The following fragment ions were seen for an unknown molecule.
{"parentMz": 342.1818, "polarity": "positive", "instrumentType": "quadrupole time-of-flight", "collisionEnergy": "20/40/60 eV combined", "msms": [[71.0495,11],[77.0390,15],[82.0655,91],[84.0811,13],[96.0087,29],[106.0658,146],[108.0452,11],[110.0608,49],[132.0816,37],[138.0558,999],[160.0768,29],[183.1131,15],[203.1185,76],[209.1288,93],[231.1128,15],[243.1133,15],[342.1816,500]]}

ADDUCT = [M+H]+
NEUTRAL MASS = 341.1739
PRECURSOR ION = C19H24N3O3+
FRAGMENTS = 209.1288 C11H17N2O2+, 138.0558 C7H8NO2+, 106.0658 C7H8N+
FORMULA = C19H23N3O3
RDBE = 10
GROUPS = amide; lactam; benzene ring
SMILES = c1nc(C(=O)N(CC)C2CCN(c3ccccc3)C2=O)c(C(C)C)o1
